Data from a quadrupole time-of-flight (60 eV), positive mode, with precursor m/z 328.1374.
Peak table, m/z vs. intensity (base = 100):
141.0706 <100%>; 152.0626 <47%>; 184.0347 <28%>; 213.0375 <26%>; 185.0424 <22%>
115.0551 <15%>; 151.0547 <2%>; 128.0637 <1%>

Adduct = [M+H]+
Formula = C19H21NO2S
Name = N-[3-hydroxy-2-(prop-2-en-1-yl)propyl]-4H,5H-naphtho[1,2-b]thiophene-2-carboxamide
Smiles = C=CCC(CO)CNC(=O)c1cc2c(s1)-c1ccccc1CC2
